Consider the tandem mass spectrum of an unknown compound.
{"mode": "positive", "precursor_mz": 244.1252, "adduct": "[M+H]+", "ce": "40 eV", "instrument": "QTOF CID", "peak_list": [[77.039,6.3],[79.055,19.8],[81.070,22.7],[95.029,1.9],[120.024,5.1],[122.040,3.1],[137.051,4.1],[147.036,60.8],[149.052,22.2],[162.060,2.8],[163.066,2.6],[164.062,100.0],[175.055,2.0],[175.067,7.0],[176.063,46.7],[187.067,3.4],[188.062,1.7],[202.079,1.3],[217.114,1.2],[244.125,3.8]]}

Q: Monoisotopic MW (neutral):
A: 243.1172
Q: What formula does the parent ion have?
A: C14H15FN3+
Q: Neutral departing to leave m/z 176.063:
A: C5H8
Q: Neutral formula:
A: C14H14FN3
Q: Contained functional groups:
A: aniline nitrogen, benzene ring, pyrimidine, aryl fluoride
Q: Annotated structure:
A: Fc1ccc2ncnc(NC3C4CCCC43)c2c1
Q: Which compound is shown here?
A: N-[(1R,5S)-bicyclo[3.1.0]hexan-6-yl]-6-fluoroquinazolin-4-amine
